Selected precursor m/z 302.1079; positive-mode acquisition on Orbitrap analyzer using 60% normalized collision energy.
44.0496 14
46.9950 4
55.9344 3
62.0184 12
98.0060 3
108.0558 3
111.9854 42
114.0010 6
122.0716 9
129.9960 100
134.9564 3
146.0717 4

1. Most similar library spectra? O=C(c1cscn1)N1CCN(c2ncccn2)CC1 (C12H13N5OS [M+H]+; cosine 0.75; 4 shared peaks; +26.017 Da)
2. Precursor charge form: [M+H]+
3. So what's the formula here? C14H15N5OS
4. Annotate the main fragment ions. 146.0717 C8H8N3+; 122.0716 C6H8N3+; 114.0010 C4H4NOS+; 111.9854 C4H2NOS+; 44.0496 C2H6N+
5. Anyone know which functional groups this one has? amide, pyrrolidine, thiazole
6. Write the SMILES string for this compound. O=C(c1cscn1)N1CC2CN(c3cnccn3)CC2C1
